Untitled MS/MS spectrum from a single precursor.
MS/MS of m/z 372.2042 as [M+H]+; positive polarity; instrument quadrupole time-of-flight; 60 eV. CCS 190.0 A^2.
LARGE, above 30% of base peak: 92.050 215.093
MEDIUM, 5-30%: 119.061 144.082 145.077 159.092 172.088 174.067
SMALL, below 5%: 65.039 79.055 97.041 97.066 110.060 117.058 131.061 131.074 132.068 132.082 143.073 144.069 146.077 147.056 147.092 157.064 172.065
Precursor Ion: C19H26N5O3+
Formula: C19H25N5O3
Rdbe: 10
Groups: urea; pyridine; morpholine; pyrazole
Name: N-[3-methyl-1-(4-methylpyridin-2-yl)-1H-pyrazol-5-yl]-1,8-dioxa-4-azaspiro[5.5]undecane-4-carboxamide
Smiles: Cc1ccnc(-n2nc(C)cc2NC(=O)N2CCOC3(CCCOC3)C2)c1
